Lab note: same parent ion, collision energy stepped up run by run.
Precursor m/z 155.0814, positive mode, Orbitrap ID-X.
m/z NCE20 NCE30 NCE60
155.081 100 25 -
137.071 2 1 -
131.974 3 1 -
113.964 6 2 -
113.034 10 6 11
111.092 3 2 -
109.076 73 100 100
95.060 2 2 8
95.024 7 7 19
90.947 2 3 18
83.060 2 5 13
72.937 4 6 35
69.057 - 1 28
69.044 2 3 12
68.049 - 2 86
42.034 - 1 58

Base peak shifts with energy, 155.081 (C7H11N2O2+) first, then 109.076 (C6H9N2+) at the top of the ramp.
1. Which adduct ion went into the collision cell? [M+H]+
2. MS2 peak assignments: 109.076 C6H9N2+; 95.024 C4H3N2O+; 83.060 C4H7N2+
3. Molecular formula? C7H10N2O2
4. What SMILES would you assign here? Cc1n[nH]c(C)c1CC(=O)O
